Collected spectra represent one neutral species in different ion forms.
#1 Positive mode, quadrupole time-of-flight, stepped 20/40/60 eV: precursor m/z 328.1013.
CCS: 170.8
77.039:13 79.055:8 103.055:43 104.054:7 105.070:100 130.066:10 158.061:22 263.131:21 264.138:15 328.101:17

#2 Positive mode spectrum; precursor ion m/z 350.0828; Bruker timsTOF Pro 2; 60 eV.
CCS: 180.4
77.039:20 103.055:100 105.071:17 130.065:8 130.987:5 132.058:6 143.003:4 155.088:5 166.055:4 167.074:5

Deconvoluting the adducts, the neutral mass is 327.0940 from 328.1013 as [M+H]+, 327.0936 from 350.0828 as [M+Na]+.
Formula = C18H17NO3S
Fragments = from the [M+Na]+ precursor, 143.003 C5H5NO2S+, 130.065 C9H8N+, 105.071 C8H9+, 103.055 C8H7+, 77.039 C6H5+
Smiles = O=S(=O)(Cc1cccc(C)c1)Cc1coc(-c2ccccc2)n1
